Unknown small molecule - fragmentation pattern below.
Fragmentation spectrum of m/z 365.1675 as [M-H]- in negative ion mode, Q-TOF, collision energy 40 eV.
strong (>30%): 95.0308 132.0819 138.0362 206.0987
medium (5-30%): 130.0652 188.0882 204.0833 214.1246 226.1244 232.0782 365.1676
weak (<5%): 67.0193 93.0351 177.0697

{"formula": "C22H23FN2O2", "smiles": "O=C(Nc1ccc2c(c1)CCC2)C1CCN(C(=O)c2ccc(F)cc2)CC1"}
